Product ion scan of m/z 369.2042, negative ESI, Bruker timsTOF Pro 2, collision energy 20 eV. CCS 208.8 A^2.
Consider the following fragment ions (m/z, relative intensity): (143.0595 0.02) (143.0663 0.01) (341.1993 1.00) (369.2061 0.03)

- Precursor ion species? [M-H]-
- Anyone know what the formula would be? C19H26N6O2
- In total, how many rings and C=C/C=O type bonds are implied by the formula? 10
- Top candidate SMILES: O=C(Nc1cn(Cc2ccccc2)nn1)N1CCN(CC2CCOC2)CC1
- Library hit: N-(1-benzyl-1H-1,2,3-triazol-4-yl)-4-[(oxolan-3-yl)methyl]piperazine-1-carboxamide
